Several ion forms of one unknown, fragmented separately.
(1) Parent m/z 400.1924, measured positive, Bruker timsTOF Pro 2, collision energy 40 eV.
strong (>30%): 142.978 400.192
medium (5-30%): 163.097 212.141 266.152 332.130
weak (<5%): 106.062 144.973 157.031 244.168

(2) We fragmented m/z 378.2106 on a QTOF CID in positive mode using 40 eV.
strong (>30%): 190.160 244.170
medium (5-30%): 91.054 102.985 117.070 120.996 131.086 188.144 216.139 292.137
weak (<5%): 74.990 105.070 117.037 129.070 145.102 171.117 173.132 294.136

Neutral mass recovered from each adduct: 377.2032 from 400.1924 as [M+Na]+, 377.2033 from 378.2106 as [M+H]+.
formula	C21H31NO3S
fragments	from the [M+H]+ precursor, 292.137 C16H22NO2S+, 244.170 C16H22NO+, 190.160 C13H20N+, 120.996 C3H5O3S+, 102.985 C3H3O2S+
smiles	O=C(CCS(=O)(=O)C1CCCC1)N1CCC(CCc2ccccc2)CC1
name	3-(cyclopentanesulfonyl)-1-[4-(2-phenylethyl)piperidin-1-yl]propan-1-one
